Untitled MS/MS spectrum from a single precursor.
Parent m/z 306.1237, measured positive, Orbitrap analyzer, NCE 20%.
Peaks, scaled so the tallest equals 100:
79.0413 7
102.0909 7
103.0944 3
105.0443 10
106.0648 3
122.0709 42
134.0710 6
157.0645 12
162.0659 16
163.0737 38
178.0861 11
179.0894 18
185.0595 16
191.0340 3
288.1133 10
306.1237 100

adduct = [M+H]+
formula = C18H15N3O2
smiles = O=C(COc1cccc2ccccc12)NN=Cc1cccnc1
